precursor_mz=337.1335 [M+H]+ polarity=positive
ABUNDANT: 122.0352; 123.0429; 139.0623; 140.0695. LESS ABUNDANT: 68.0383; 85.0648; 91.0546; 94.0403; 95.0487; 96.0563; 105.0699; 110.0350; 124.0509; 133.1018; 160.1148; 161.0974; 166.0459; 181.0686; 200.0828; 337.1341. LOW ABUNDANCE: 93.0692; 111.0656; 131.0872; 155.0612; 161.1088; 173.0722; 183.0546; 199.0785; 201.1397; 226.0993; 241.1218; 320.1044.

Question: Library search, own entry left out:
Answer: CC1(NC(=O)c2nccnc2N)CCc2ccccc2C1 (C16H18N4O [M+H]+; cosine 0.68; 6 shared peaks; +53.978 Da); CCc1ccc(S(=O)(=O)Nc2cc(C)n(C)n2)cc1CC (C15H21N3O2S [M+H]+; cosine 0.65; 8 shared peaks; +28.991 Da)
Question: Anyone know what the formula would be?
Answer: C15H20N4O3S
Question: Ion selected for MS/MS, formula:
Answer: C15H21N4O3S+
Question: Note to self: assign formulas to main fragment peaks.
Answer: 181.0686 C10H13OS+; 139.0623 C5H7N4O+; 133.1018 C10H13+; 124.0509 C5H6N3O+; 122.0352 C5H4N3O+; 110.0350 C4H4N3O+; 96.0563 C4H6N3+; 94.0403 C4H4N3+
Question: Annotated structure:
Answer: Cn1ncc(NS(=O)(=O)c2ccc(C(C)(C)C)cc2)c1C(N)=O
Question: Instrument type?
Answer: Bruker timsTOF Pro 2
Question: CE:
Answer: 40 eV
Question: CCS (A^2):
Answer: 267.0
